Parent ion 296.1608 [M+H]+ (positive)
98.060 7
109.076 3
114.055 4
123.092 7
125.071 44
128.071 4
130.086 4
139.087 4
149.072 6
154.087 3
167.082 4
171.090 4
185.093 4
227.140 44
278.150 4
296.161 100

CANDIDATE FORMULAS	C14H21N3O4 (+1.1 ppm), C11H22FN3O5 (-2.8 ppm), C14H24ClF2NO (+7.0 ppm), C13H24F2NO2P (+7.6 ppm), C14H21F4NO (-8.1 ppm); 19 CHNOPSFCl formulas within 10 ppm
FORMULA	C14H21N3O4
FRAGMENTS	125.071 C6H9N2O+, 123.092 C7H11N2+, 98.060 C5H8NO+
SMILES	C1CCN(C(=O)COc2c(C)nn(C)c2C)C1CC(=O)O
INSTRUMENT	Bruker timsTOF Pro 2
COLLISION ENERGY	20 eV
CCS	162.2
